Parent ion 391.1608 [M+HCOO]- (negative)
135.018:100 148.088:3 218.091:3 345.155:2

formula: C15H21F3N4O2
smiles: O=C(NC1CCCOC1)N1CCC(n2ccc(C(F)(F)F)n2)CC1
instrument: Bruker timsTOF Pro 2
collision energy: 40 eV
ccs: 190.2
